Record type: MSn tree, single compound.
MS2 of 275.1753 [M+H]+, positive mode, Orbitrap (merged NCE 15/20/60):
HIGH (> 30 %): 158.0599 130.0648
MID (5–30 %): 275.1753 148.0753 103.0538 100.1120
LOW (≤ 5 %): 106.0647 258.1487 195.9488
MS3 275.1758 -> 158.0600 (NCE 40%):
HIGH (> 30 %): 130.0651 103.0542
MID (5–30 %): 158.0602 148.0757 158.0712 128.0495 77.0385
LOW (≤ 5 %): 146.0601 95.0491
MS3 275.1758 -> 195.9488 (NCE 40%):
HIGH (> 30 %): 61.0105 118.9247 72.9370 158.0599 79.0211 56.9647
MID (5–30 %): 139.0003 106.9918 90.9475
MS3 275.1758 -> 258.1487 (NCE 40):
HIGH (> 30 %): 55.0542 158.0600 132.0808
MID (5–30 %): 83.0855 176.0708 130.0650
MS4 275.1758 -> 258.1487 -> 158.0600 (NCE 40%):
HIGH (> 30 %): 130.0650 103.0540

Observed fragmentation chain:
C16H23N2O2+ -(C6H15NO)-> C10H8NO+
C16H23N2O2+ -(H3N)-> C16H20NO2+ -(C6H12O)-> C10H8NO+
formula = C16H22N2O2
smiles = CCC(C)C(CO)NC(=O)c1ccc2ccn(C)c2c1
